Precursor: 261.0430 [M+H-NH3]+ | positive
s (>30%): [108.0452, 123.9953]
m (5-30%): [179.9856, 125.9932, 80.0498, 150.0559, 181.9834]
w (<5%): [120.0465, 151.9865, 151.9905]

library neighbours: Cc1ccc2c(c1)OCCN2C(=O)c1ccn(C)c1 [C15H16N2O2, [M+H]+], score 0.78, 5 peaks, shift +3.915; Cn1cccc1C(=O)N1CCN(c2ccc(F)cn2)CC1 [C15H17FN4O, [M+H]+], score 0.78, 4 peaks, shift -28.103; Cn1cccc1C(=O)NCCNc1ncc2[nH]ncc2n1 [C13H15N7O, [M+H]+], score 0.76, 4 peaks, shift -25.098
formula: C13H12ClN3O2
smiles: c1cc(NC(=O)c2cccn2C)cc(C(N)=O)c1Cl
instrument: Bruker timsTOF Pro 2
collision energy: 40 eV
ccs: 155.6
